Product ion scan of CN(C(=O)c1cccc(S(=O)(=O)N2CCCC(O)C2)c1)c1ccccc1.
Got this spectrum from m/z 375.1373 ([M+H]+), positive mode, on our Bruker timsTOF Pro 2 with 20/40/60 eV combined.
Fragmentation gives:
169.0532 10
184.0768 100
210.0924 7
211.0994 5
260.0747 4
303.0809 6
357.1276 65
375.1377 19
Ion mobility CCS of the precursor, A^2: 185.0
